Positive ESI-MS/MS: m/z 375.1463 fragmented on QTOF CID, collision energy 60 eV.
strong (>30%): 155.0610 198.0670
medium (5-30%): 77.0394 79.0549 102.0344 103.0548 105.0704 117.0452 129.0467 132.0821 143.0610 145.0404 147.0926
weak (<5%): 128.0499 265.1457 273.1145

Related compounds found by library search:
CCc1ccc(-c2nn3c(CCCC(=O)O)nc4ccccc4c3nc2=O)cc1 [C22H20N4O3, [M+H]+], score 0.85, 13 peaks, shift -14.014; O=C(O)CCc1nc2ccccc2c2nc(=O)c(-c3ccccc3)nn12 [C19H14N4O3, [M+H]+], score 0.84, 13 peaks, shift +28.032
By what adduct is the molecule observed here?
[M+H]+
What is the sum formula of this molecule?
C21H18N4O3
How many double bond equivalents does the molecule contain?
15
Which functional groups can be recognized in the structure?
carboxylic acid; benzene ring; pyrimidine
Annotation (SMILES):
CCc1ccc(-c2nn3c(CCC(=O)O)nc4ccccc4c3nc2=O)cc1
